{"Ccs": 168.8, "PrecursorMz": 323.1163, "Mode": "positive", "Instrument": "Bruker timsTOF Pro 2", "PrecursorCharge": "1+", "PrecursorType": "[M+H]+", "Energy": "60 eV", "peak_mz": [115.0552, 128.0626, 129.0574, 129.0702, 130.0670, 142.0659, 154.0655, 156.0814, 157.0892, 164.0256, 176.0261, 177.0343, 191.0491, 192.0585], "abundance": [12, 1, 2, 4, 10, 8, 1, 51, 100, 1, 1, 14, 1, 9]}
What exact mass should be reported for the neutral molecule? 322.1084. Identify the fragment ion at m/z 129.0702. C10H9+. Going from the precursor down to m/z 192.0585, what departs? C5H9NO3. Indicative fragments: 130.0670 = indolylmethyl (quinolinium). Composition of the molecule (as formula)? C16H19ClN2O3. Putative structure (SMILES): Cn1cc(CCNC(=O)C2(O)CCOC2)c2ccc(Cl)cc21.
